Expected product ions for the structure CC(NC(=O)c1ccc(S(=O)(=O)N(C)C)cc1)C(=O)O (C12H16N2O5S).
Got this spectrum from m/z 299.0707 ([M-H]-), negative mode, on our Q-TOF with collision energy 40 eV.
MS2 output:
Major, > 30 %: m/z 139.9939 / 184.0441 / 108.0128
Moderate, 5–30 %: m/z 76.0325 / 168.0111
Minor, ≤ 5 %: m/z 63.9623 / 64.9722
